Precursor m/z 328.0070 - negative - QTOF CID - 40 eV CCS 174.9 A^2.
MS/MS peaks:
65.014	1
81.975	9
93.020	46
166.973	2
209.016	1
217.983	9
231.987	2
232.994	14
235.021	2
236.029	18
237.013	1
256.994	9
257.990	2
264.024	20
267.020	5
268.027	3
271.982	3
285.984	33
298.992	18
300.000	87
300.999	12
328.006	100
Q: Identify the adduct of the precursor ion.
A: [M-H]-
Q: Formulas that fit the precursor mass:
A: C14H8ClN5OS (+1.4 ppm), C9H12ClNO10 (-2.1 ppm), C13H13Cl2N3OS (-4.1 ppm), C16H6ClF2N3O (-7.5 ppm); 94 CHNOPSFCl formulas within 10 ppm
Q: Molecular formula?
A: C14H8ClN5OS
Q: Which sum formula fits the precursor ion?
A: C14H7ClN5OS-
Q: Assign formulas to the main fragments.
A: 232.994 C11H6ClN2S-
Q: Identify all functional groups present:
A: benzene ring; thiophene; pyrimidine; aryl chloride
Q: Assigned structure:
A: O=c1[nH]c(-c2nnc[nH]2)nc2cc(-c3ccccc3Cl)sc12
